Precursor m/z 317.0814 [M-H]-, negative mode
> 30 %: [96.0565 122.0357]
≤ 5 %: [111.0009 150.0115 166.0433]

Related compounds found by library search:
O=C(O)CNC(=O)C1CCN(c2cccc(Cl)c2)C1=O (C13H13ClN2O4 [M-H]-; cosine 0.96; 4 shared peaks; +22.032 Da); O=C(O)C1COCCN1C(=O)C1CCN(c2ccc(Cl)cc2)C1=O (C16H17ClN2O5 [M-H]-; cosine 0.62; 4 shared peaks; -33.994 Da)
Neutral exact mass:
318.0884
Which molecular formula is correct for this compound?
C15H15ClN4O2
Exercise: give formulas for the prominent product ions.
166.0433 C9H9ClN-, 122.0357 C5H4N3O-, 96.0565 C4H6N3-
How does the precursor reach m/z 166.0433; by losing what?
C6H5N3O2
Rings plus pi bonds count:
10
Structural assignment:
c1(N2CCC(C(=O)Nc3cc(C)n[nH]3)C2=O)ccc(Cl)cc1
MS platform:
Bruker timsTOF Pro 2
CE:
60 eV
CCS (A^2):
176.1
